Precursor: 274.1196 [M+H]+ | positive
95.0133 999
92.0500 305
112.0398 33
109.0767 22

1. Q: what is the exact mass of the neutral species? 273.1113
2. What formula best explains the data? C14H15N3O3
3. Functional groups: amide, pyridine, furan
4. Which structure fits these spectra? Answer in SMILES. C(=O)(NCCC(=O)NCc1ccccn1)c1ccco1
5. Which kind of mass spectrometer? Bruker timsTOF Pro 2
6. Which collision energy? 60 eV
7. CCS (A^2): 158.7
